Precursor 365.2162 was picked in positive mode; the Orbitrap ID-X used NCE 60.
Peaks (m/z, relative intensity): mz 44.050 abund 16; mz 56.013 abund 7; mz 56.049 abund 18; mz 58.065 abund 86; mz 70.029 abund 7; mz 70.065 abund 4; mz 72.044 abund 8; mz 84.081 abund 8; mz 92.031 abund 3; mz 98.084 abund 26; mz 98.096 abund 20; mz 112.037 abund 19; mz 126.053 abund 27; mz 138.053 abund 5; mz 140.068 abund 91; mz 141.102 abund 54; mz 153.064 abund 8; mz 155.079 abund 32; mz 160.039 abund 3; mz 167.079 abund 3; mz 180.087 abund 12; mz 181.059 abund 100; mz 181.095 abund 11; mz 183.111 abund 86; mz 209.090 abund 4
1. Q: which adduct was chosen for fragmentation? [M+H]+
2. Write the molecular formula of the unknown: C16H27F3N4O2
3. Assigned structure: C1CN(CC(F)(F)F)CCN(C(=O)NCC2CCN(C(C)=O)CC2)C1
